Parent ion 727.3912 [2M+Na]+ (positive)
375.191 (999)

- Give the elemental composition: C19H24N6O
- Instrument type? Bruker timsTOF Pro 2
- CE: 40 eV
- CCS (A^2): 269.8
